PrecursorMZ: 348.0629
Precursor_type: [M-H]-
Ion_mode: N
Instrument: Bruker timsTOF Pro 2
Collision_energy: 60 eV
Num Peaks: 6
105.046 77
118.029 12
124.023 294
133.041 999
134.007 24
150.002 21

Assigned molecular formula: C16H13F2N3O2S. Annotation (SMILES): Cc1ccn(CC(=O)Nc2ccccc2SC(F)F)c(=O)c1C#N.
